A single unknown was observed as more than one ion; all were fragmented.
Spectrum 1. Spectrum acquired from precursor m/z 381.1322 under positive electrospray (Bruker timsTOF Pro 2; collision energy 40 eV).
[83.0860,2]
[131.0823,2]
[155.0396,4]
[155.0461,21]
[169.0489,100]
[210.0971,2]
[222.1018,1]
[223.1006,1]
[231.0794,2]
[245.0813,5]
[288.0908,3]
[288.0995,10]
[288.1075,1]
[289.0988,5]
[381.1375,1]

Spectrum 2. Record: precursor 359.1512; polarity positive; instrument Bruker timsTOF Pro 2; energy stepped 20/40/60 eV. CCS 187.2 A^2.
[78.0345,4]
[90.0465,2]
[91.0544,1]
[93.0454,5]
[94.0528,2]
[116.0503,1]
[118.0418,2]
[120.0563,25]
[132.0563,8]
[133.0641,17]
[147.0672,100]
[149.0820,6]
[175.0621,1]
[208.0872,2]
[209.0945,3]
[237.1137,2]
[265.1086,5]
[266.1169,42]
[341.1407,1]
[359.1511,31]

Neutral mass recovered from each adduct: 358.1430 from 381.1322 as [M+Na]+, 358.1439 from 359.1512 as [M+H]+.
Neutral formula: C21H18N4O2. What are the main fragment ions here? from the [M+H]+ precursor, 149.0820 C7H9N4+; 147.0672 C7H7N4+; 133.0641 C9H9O+; 132.0563 C7H6N3+; 120.0563 C6H6N3+. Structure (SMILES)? O=C(NCc1nnc2ccccn12)C(Oc1ccccc1)c1ccccc1.
